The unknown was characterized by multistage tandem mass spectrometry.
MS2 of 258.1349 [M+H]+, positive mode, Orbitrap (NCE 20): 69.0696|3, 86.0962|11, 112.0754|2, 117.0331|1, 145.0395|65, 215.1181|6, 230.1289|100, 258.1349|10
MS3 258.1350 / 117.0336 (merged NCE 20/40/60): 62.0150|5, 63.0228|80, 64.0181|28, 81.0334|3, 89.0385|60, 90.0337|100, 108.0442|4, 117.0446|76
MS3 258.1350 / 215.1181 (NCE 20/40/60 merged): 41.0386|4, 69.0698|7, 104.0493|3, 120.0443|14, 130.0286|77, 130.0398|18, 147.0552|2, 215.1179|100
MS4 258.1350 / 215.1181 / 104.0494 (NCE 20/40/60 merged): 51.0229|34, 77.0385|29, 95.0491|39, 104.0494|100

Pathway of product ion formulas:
C13H16N5O+, minus C5H11N5 gives C8H5O+
Question: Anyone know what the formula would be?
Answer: C13H15N5O
Question: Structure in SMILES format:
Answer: CC1CCCN1C(=O)c1ccc(-c2nn[nH]n2)cc1
